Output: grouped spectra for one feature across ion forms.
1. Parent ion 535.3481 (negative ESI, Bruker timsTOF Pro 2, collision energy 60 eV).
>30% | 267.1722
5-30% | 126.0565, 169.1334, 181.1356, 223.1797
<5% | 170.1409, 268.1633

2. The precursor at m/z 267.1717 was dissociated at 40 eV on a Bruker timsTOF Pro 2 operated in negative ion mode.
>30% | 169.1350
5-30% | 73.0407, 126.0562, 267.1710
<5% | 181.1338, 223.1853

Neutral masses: 268.1777 from 535.3481 as [2M-H]-; 268.1790 from 267.1717 as [M-H]-.
{"formula": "C14H24N2O3", "fragments": "from the [M-H]- precursor, 181.1338 C10H17N2O-, 169.1350 C9H17N2O-, 126.0562 C6H8NO2-, 73.0407 C2H5N2O-", "smiles": "O=C(CN1CCC(C(=O)O)C1)NC1CCCCCC1"}
